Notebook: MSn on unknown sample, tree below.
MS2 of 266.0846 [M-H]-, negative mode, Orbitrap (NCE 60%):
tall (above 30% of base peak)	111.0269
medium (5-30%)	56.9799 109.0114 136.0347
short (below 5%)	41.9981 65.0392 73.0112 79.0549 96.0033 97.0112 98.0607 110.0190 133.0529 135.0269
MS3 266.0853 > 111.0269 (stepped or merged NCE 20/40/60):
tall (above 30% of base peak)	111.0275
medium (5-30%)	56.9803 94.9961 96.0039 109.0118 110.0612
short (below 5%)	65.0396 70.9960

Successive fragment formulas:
C13H16NO3S- -(C7H9NO3)-> C6H7S-
1. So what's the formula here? C13H17NO3S
2. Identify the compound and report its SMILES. C(C(=O)O)N(CC1CC1)C(=O)c1cc(C)sc1C
